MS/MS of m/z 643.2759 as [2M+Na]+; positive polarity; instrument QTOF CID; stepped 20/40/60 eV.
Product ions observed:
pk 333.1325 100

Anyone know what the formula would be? C17H18N4O2
Which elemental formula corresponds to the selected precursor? C34H36N8NaO4+
Main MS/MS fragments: 333.1325 C17H18N4NaO2+
